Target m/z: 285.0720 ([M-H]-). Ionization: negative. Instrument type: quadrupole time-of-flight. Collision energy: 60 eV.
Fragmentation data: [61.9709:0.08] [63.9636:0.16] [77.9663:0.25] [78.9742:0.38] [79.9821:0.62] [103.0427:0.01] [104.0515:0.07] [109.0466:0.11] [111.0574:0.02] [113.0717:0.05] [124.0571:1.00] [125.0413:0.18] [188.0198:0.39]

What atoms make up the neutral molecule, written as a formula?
C12H15FN2O3S
Which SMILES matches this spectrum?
Cc1cc(S(=O)(=O)NC2CCC(=O)NC2)ccc1F
